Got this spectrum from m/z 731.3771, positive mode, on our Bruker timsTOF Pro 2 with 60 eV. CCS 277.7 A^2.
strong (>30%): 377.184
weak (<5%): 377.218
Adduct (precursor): [2M+Na]+
What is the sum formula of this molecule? C21H26N2O3
Give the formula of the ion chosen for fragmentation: C42H52N4NaO6+
